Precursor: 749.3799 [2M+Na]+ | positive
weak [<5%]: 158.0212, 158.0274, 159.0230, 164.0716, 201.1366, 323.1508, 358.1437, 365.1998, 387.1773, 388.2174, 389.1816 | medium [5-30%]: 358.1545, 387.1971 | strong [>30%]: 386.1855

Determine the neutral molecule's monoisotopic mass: 363.1947. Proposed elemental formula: C22H25N3O2. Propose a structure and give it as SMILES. O=C(c1ccc(C)nc1OCC)N1CCC(c2c[nH]c3ccccc23)CC1. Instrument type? Bruker timsTOF Pro 2. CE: 60 eV. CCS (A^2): 281.5.
